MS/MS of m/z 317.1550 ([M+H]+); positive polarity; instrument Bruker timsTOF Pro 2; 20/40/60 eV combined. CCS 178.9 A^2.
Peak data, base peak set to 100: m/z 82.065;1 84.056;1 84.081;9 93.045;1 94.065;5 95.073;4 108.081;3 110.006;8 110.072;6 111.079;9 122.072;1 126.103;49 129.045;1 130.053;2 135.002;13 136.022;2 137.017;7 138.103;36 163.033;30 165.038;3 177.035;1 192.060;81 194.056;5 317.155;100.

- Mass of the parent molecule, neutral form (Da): 316.1470
- Annotated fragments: 192.060 C9H10N3S+; 138.103 C7H12N3+; 126.103 C6H12N3+
- Peak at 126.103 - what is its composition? C6H12N3+
- Lost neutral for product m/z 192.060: C6H11N3
- Give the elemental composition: C15H20N6S
- How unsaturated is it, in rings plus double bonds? 9
- Which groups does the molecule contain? thiophene, pyrimidine
- Give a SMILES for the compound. CCc1nc(NCc2nnc(C(C)C)n2C)c2ccsc2n1
